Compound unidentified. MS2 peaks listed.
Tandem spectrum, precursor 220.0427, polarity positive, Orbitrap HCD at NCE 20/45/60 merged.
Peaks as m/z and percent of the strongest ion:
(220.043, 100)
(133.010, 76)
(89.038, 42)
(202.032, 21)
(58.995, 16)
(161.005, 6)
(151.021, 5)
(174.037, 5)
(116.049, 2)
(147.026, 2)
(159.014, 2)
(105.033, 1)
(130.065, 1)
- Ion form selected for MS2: [M+H]+
- Composition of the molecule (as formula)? C11H9NO2S
- Candidate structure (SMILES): s1c(C)nc(C(=O)O)c1-c1ccccc1
